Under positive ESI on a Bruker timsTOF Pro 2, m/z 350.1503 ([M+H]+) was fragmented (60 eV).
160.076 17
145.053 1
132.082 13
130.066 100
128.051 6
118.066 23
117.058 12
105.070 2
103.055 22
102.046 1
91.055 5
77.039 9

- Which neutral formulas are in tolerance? C20H19N3O3 (+1.1 ppm), C10H20ClF4N7 (+7.3 ppm), C15H17F2N7O (-9.3 ppm); 65 CHNOPSFCl formulas within 10 ppm
- Elemental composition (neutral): C20H19N3O3
- Determine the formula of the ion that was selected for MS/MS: C20H20N3O3+
- Molecular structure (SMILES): COc1cccc2[nH]cc(CC(=O)N3c4ccccc4CC3C(N)=O)c12
- Common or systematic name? (2S)-1-[2-(4-methoxy-1H-indol-3-yl)acetyl]-2,3-dihydro-1H-indole-2-carboxamide
